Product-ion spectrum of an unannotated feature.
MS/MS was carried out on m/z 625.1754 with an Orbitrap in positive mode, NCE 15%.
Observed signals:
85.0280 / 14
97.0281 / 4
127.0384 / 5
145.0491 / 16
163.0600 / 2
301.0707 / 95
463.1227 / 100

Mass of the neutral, [M+H]+ basis: 625.1754 - 1.0073 = 624.1681 Da
Even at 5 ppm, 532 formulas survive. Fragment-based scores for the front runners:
C31H22F2N8O5 0.0 ppm, 100%
C34H34Cl2O7 -0.1 ppm, 100%
C28H32O16 -1.5 ppm, 100%
Parsimony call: C28H32O16 (-1.5 ppm, RDBE 13) beats C34H34Cl2O7, which covers the fragments equally but needs more heteroatom kinds.
Here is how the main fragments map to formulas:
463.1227 C22H23O11+, loss of an anhydrohexose (C6H10O5)
301.0707 C16H13O6+, loss of C12H20O10
145.0491 C6H9O4+, loss of C22H24O12
127.0384 C6H7O3+, loss of C22H26O13
97.0281 C5H5O2+, loss of C23H28O14
85.0280 C4H5O2+, loss of C24H28O14
Product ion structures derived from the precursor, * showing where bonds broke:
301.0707 *Oc1ccc(-c2oc3cc(OC)cc(O)c3c(=O)c2O*)cc1
What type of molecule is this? Phenylpropanoids and polyketides > Flavonoids > Flavonoid glycosides
Most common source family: Fabaceae
Thus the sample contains Complanatuside (C28H32O16), drawn as COc1cc(O)c2c(=O)c(OC3OC(CO)C(O)C(O)C3O)c(-c3ccc(OC4OC(CO)C(O)C(O)C4O)cc3)oc2c1.
